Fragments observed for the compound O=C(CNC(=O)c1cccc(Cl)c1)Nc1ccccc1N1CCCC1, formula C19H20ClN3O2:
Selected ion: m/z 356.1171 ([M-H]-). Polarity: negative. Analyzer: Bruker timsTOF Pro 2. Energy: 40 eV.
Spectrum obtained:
[
111.0002:0.10
130.0292:0.05
132.0452:0.13
150.0111:0.93
161.1082:0.33
166.0054:0.04
168.0216:0.07
192.0101:0.09
194.0022:1.00
216.1144:0.14
244.1091:0.14
356.1168:0.06
]
Ion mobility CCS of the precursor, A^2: 183.0
